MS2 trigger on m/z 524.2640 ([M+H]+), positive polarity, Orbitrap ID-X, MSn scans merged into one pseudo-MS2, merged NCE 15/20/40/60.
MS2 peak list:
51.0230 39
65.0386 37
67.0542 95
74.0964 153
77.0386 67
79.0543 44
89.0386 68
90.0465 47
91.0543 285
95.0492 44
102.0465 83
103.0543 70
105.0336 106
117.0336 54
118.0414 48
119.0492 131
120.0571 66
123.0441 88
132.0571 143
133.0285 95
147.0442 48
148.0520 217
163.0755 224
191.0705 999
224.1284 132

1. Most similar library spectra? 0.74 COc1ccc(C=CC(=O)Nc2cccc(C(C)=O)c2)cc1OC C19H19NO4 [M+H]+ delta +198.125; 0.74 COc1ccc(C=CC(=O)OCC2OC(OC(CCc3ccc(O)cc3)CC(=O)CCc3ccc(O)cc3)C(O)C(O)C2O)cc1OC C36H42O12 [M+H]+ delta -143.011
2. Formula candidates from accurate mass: C30H37NO7 (-0.5 ppm), C17H42ClN7O7S (+2.3 ppm), C26H33N7O5 (+4.6 ppm); 119 CHNOPSFCl formulas within 5 ppm
3. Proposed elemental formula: C30H37NO7
4. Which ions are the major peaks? 224.1284 C12H18NO3+; 191.0705 C11H11O3+; 163.0755 C10H11O2+; 148.0520 C9H8O2+; 132.0571 C9H8O+; 119.0492 C8H7O+; 91.0543 C7H7+; 74.0964 C4H12N+
5. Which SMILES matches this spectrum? CCN(CC)C(=O)CC(C)(C(=O)C=Cc1ccc(OC)c(OC)c1)C(=O)C=Cc1ccc(OC)c(OC)c1
6. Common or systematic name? TML-6
